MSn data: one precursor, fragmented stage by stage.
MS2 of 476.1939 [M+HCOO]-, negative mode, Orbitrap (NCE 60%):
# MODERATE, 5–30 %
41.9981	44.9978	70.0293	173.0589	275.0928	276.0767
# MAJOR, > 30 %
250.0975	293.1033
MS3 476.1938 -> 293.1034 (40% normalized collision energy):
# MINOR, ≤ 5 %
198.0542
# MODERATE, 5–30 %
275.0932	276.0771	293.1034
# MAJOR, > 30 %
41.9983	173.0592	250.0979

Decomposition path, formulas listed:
C25H26N5O5- -(C9H13NO3)-> C16H13N4O2-
Question: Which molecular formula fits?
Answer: C24H25N5O3
Question: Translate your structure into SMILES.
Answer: C=CC(=O)N1CCCC(n2nc(-c3ccc(Oc4ccccc4)cc3)c(C(N)=O)c2N)C1
Question: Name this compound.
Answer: Btk inhibitor 2
